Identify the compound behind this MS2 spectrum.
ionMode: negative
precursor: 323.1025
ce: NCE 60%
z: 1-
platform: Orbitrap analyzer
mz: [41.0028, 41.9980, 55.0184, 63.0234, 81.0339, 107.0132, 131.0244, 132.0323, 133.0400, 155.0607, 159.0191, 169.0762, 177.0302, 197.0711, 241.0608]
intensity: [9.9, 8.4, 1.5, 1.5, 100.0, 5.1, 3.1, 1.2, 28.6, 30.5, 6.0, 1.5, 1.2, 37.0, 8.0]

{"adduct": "[M-H]-", "neutral_mass": "324.1110", "formula": "C18H16N2O4", "smiles": "Cc1ccc(C(=O)Nc2ccccc2NC(=O)c2ccc(C)o2)o1"}
